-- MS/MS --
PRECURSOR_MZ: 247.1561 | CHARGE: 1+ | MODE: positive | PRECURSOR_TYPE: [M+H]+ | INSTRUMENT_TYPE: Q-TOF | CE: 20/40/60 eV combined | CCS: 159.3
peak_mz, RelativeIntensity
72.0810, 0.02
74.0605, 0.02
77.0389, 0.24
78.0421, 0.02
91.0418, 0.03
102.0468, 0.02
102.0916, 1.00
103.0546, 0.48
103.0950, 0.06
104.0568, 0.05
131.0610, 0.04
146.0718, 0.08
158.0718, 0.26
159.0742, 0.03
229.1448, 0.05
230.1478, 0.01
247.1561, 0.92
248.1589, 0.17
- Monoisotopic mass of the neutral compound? 246.1481
- Formula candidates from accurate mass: C13H18N4O (+3.1 ppm), C12H23ClN2O (-4.3 ppm), C13H26S2 (+5.0 ppm); 7 CHNOPSFCl formulas within 10 ppm
- Molecular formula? C13H18N4O
- Label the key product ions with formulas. 229.1448 C13H17N4+; 158.0718 C9H8N3+; 146.0718 C8H8N3+; 102.0916 C5H12NO+; 77.0389 C6H5+
- Any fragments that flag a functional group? 77.0389 = phenyl
- Top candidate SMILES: C(C)N(CCO)Cc1ncn(-c2ccccc2)n1
